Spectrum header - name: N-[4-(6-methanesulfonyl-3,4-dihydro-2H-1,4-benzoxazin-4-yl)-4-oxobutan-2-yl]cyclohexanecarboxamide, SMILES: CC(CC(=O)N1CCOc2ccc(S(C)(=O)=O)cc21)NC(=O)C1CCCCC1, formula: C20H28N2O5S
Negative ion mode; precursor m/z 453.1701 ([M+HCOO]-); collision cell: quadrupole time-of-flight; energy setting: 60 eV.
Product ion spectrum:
- tall (30-100%): 133.053 149.048 197.015 212.039
- medium (5-30%): 118.030 126.093 181.993
- short (0-5%): 186.057 210.025
Collision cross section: 206.3
